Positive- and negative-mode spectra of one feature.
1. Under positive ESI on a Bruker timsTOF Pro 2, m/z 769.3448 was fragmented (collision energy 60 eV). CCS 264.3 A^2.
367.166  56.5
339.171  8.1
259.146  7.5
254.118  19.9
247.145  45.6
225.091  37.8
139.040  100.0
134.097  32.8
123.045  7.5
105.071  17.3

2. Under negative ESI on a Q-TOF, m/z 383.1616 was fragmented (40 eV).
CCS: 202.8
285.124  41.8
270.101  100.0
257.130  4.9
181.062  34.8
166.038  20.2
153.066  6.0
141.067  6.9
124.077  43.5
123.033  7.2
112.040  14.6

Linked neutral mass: 384.1688 from 769.3448 as [2M+H]+; 384.1689 from 383.1616 as [M-H]-
formula	C21H24N2O5
fragments	from the [M-H]- precursor, 270.101 C15H14N2O3-; 141.067 C6H9N2O2-; 124.077 C7H10NO-; 123.033 C6H5NO2-; 112.040 C5H6NO2-
name	2-methyl-5-({N-methyl-1-[5-oxo-1-(2-phenylethyl)pyrrolidin-3-yl]formamido}methyl)furan-3-carboxylic acid
smiles	C(Cc1ccccc1)N1CC(C(=O)N(C)Cc2cc(C(=O)O)c(C)o2)CC1=O
